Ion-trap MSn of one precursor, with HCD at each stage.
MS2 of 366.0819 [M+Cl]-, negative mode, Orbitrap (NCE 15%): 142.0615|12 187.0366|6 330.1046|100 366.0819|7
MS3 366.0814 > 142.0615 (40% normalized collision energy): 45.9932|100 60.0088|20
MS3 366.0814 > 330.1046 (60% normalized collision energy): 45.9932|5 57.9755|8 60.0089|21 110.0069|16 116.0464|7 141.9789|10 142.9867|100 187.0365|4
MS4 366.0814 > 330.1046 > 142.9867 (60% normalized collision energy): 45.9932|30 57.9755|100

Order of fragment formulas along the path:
C12H21ClN5O2S2- -(C7H13ClN2S2)-> C5H8N3O2-
C12H21ClN5O2S2- -(ClH)-> C12H20N5O2S2- -(C7H15N4O2)-> C5H5NS2-
Formula: C12H21N5O2S2
Name: Axid Ar
Smiles: N(C)C(=C[N+](=O)[O-])NCCSCc1csc(CN(C)C)n1
